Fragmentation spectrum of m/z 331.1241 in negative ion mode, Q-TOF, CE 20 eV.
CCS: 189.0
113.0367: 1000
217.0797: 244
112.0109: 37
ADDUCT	[M-H]-
NEUTRAL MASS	332.1307
FORMULA	C16H20N4O2S
PRECURSOR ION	C16H19N4O2S-
FRAGMENTS	217.0797 C12H13N2S-, 113.0367 C4H5N2O2-, 112.0109 C4H4N2S-
SMILES	CNC(=O)CNC(=O)Nc1nc(C)c(Cc2cccc(C)c2)s1
